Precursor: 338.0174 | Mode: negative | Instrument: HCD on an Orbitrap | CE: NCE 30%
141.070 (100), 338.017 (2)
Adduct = [M-H]-
Formula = C18H14BrNO
Precursor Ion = C18H13BrNO-
Rdbe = 12
Smiles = O=C(Cc1ccc2ccccc2c1)Nc1cccc(Br)c1
